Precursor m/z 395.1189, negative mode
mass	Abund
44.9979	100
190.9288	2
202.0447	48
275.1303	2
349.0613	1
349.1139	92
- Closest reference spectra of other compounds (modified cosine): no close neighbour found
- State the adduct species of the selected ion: [M+HCOO]-
- Candidate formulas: C14H21F2N2O4P (0.0 ppm), C19H18N4OS (+1.6 ppm), C15H23FO6S (+2.2 ppm), C8H21ClF2N8OS (-2.5 ppm); 44 CHNOPSFCl formulas within 5 ppm
- Deduce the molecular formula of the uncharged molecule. C19H18N4OS
- Give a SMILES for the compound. c1cc(SCC(=O)NCc2ccc(C)cc2)nnc1-c1ccncc1
- Which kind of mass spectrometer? Orbitrap ID-X
- Collision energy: NCE 15%
